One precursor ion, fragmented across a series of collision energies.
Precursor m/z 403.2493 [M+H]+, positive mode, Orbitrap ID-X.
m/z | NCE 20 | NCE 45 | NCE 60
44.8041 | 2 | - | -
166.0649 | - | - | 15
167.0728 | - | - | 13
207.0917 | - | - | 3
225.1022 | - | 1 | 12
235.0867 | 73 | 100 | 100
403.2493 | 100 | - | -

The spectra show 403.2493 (C25H31N4O+) as the strongest signal at low energy, with 235.0867 (C15H11N2O+) taking its place at high energy.
- So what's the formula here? C25H30N4O
- What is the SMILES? O=C(c1ccc2c(c1)nc(C)n2-c1ccccc1)N1CCCC(C2CCCNC2)C1
